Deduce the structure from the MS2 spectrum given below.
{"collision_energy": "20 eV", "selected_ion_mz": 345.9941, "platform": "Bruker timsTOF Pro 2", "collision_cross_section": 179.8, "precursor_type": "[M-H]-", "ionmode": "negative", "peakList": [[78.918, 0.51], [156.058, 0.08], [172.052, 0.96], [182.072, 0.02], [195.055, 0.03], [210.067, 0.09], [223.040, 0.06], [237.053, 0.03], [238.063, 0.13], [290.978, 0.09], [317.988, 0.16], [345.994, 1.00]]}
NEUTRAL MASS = 347.0018
FRAGMENTS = 78.918 Br-
DIAGNOSTIC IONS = 78.918 = bromide
FORMULA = C13H10BrN5O2
SMILES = Cc1ccc(-n2cnnn2)cc1NC(=O)c1ccc(Br)o1
